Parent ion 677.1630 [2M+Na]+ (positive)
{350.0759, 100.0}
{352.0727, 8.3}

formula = C11H16F3N3O3S
instrument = Bruker timsTOF Pro 2
collision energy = 40 eV
ccs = 238.1
